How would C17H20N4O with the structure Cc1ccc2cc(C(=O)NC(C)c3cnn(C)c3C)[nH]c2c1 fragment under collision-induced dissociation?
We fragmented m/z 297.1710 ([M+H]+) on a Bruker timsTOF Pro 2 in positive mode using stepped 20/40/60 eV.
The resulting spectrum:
- Small peaks [below 5%]: 82.0660, 97.0767 [C5H9N2+], 130.0658 [C9H8N+]
- Mid-size peaks [5-30%]: 103.0551, 158.0611 [C10H8NO+], 297.1717 [C17H21N4O+]
- Big peaks [above 30% of base peak]: 123.0927 [C7H11N2+]
CCS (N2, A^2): 181.4
